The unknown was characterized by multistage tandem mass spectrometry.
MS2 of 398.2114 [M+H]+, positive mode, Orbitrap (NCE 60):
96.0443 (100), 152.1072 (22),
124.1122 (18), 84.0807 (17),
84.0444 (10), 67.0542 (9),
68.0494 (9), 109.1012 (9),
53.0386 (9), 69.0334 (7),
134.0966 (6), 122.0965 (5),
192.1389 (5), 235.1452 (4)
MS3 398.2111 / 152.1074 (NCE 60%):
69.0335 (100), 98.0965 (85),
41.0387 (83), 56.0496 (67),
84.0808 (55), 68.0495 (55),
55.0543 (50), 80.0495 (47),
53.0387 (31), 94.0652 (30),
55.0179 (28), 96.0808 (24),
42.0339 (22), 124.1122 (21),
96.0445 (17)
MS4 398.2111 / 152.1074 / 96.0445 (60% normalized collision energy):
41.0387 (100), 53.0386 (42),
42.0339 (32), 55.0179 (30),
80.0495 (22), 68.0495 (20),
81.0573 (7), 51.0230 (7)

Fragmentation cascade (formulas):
C19H32N3O4S+, minus C10H18N2O3S gives C9H14NO+, minus C4H8 gives C5H6NO+
formula: C19H31N3O4S
smiles: CC(C)C1C(=O)N(S(C)(=O)=O)C2CCN(C(=O)C=CCN3CCCCC3)C12
